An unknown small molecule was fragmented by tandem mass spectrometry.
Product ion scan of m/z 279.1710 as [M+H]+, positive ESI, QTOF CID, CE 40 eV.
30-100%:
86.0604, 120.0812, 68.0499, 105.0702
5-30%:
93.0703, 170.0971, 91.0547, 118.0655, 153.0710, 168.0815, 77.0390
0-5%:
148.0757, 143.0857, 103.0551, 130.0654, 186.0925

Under [M+H]+, neutral M equals 279.1710 - 1.0073 = 278.1637 Da.
Accurate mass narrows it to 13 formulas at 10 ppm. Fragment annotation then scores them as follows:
C8H22N8OS 0.0 ppm, 47%
C15H22N2O3 +2.4 ppm, 89%
C9H23N6O2P +6.2 ppm, 60%
C13H19FN6 -6.5 ppm, 67%
C8H19FN8O2 +8.0 ppm, 57%
Fragment-based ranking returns C15H22N2O3; error = +2.4 ppm, RDBE = 6.
Fragment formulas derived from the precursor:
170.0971 C12H12N+, loss of C3H11NO3
120.0812 C8H10N+, loss of C7H13NO3
105.0702 C8H9+, loss of C7H14N2O3
93.0703 C7H9+, loss of C8H14N2O3
91.0547 C7H7+, loss of C8H16N2O3; benzyl/tropylium
86.0604 C4H8NO+, loss of C11H15NO2
68.0499 C4H6N+, loss of C11H17NO3
Fragment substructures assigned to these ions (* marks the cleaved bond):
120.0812 *Cc1ccccc1CN*
105.0702 *Cc1ccccc1C*
86.0604 *C1CC(O)CN1
68.0499 *C1CNC(*)C1
Record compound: N-{[2-(ethoxymethyl)phenyl]methyl}-4-hydroxypyrrolidine-2-carboxamide [C15H22N2O3] CCOCc1ccccc1CNC(=O)C1CC(O)CN1
